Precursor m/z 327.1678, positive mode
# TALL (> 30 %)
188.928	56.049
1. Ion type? [M+Na]+
2. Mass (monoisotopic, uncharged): 304.1787
3. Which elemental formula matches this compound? C17H24N2O3
4. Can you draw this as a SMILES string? COCCNC(=O)c1cccc(NC(=O)C2CCCCC2)c1
5. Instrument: Orbitrap ID-X
6. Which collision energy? NCE 60%
